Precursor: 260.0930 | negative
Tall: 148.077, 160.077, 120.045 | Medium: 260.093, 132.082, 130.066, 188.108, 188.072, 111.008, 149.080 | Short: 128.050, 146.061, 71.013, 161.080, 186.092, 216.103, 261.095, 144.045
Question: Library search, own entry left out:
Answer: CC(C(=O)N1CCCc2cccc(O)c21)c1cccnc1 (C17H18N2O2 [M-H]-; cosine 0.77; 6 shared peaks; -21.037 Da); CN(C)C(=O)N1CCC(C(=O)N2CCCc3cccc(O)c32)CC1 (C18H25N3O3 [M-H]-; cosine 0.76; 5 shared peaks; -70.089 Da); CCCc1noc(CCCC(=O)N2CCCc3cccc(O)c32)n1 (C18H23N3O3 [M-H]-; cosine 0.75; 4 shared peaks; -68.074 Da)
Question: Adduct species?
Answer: [M-H]-
Question: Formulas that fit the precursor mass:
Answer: C14H15NO4 (+0.6 ppm), C7H15N7O2S (-2.0 ppm), C8H17F2NO6 (-8.1 ppm); 17 CHNOPSFCl formulas within 10 ppm
Question: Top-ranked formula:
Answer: C14H15NO4
Question: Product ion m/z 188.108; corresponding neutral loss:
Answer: C2O3
Question: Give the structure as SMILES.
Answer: O=C(O)C1CC1C(=O)N1CCCc2cccc(O)c21
Question: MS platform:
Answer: Bruker timsTOF Pro 2
Question: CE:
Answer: stepped 20/40/60 eV
Question: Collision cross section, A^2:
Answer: 157.3
